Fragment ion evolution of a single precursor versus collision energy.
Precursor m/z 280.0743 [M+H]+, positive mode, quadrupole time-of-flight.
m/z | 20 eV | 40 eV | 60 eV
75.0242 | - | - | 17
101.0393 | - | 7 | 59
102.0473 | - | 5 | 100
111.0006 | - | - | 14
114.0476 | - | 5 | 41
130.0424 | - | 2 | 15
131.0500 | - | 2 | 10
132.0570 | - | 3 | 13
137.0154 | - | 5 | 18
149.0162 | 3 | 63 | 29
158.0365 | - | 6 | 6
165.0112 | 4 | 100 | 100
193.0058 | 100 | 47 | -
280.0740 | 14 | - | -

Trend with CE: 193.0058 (C10H6ClO2+) dominant early, 102.0473 (C8H6+) dominant late.
Question: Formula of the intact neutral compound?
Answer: C14H14ClNO3
Question: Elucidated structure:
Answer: O=C(C1=Cc2cc(Cl)ccc2OC1)N1CCOCC1
